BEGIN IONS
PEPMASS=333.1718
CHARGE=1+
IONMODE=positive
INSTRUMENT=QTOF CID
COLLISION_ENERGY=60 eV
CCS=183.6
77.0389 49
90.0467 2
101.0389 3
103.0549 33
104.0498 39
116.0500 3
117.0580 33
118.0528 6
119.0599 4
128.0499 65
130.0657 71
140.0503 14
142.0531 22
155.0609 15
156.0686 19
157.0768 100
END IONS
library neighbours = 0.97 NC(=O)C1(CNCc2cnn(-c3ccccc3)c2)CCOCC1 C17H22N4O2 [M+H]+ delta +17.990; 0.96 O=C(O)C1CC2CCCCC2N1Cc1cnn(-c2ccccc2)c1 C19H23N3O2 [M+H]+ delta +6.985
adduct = [M+H]+
formula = C20H20N4O
precursor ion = C20H21N4O+
fragments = 157.0768 C10H9N2+, 130.0657 C9H8N+, 128.0499 C9H6N+
smiles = C(c1cnn(-c2ccccc2)c1)N1Cc2ccccc2CC1C(N)=O
